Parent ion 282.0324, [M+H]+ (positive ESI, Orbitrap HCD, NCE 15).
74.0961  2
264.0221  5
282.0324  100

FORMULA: C13H9ClFNO3
NEUTRAL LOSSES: H2O (water) to 264.0221
SMILES: c12cc(F)c(Cl)cc1n(C1CC1)cc(C(=O)O)c2=O
